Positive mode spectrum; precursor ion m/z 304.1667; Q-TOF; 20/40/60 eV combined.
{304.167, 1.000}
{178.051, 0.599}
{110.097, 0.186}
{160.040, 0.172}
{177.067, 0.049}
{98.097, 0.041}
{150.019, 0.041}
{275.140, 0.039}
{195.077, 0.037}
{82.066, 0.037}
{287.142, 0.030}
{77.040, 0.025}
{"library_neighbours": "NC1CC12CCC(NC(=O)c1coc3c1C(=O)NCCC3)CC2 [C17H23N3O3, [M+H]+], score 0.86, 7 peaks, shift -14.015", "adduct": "[M+H]+", "candidate_formulas": "C16H21N3O3 (+3.7 ppm), C13H25ClF3NO (+5.8 ppm), C9H18FN9O2 (+8.8 ppm), C13H22F5NO (-9.0 ppm); 22 CHNOPSFCl formulas within 10 ppm", "formula": "C16H21N3O3", "groups": "amide, lactam, secondary amine, pyrrolidine, furan", "smiles": "O=C(NC1CCNC12CCC2)c1coc2c1C(=O)NCCC2", "name": "N-{5-azaspiro[3.4]octan-8-yl}-4-oxo-4H,5H,6H,7H,8H-furo[3,2-c]azepine-3-carboxamide"}
